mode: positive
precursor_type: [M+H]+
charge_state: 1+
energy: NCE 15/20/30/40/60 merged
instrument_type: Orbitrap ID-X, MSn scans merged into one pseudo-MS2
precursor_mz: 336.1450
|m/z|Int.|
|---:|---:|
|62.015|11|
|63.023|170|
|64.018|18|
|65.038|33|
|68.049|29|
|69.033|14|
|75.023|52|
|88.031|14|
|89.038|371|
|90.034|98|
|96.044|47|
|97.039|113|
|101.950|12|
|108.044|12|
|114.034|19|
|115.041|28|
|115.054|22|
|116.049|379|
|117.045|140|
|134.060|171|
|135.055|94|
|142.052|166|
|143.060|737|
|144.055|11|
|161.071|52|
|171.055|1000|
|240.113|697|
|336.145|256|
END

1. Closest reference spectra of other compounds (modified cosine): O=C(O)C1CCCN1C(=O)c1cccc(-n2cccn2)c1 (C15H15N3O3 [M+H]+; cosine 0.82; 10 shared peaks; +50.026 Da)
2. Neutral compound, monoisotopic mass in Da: 335.1382
3. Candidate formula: C18H17N5O2
4. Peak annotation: 240.113 C14H14N3O+, 171.055 C10H7N2O+, 143.060 C9H7N2+, 116.049 C8H6N+, 89.038 C7H5+
5. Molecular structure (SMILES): O=C(c1cccc(-n2cccn2)c1)N1CCC(Oc2ncccn2)C1
